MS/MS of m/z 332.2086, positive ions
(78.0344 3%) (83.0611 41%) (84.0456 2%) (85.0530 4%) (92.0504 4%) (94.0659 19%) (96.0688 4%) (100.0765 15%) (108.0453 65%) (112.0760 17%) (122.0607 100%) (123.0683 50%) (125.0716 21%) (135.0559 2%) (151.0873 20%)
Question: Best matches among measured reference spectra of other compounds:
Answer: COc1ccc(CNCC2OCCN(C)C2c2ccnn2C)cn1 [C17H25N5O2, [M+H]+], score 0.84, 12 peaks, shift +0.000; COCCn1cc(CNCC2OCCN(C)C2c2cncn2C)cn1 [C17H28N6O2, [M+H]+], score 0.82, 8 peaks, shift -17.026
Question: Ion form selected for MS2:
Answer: [M+H]+
Question: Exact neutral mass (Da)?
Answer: 331.2008
Question: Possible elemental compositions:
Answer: C17H25N5O2 (+1.5 ppm), C14H29ClF3N3 (+3.4 ppm), C11H27F2N5O4 (-5.4 ppm); 16 CHNOPSFCl formulas within 10 ppm
Question: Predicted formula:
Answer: C17H25N5O2
Question: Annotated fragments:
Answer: 151.0873 C8H11N2O+; 125.0716 C6H9N2O+; 122.0607 C7H8NO+; 108.0453 C6H6NO+; 83.0611 C4H7N2+
Question: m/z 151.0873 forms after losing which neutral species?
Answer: C9H15N3O
Question: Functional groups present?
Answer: methoxy, secondary amine, tertiary amine, pyridine, morpholine, imidazole
Question: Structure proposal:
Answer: COc1ccc(CNCC2OCCN(C)C2c2cncn2C)cn1
Question: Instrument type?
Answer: Bruker timsTOF Pro 2
Question: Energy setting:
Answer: 60 eV
Question: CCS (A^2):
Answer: 171.6
